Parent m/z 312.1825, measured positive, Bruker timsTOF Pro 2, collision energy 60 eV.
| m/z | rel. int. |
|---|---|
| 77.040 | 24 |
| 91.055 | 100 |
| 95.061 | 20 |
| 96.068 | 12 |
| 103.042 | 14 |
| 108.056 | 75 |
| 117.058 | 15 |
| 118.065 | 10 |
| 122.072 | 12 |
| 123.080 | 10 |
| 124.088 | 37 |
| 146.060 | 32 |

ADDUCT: [M+H]+
FORMULA: C17H21N5O
SMILES: COc1ccc(CNC2CCN(c3cnn(C)c3)C2)cc1C#N
NAME: 2-methoxy-5-({[1-(1-methyl-1H-pyrazol-4-yl)pyrrolidin-3-yl]amino}methyl)benzonitrile
